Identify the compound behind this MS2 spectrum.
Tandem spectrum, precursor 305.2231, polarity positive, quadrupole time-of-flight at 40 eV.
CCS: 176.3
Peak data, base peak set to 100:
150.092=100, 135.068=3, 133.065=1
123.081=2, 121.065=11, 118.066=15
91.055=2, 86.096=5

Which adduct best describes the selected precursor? [M+H]+
Determine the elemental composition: C18H28N2O2
Any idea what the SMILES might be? COc1ccc(C(CNC(=O)C(C)C)N2CCCCC2)cc1
Annotated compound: N-[2-(4-methoxyphenyl)-2-(piperidin-1-yl)ethyl]-2-methylpropanamide
